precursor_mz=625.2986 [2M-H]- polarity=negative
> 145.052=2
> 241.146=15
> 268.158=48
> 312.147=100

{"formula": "C16H19N5O2", "precursor_ion": "C32H37N10O4-", "fragments": "312.147 C16H18N5O2-, 268.158 C15H18N5-, 241.146 C14H17N4-", "smiles": "O=C(O)C1CC2CCC1CN(c1cncc(-n3cccn3)n1)C2", "name": "3-[6-(1H-pyrazol-1-yl)pyrazin-2-yl]-3-azabicyclo[3.2.2]nonane-6-carboxylic acid", "instrument": "Bruker timsTOF Pro 2", "collision_energy": "60 eV", "ccs": "244.8"}
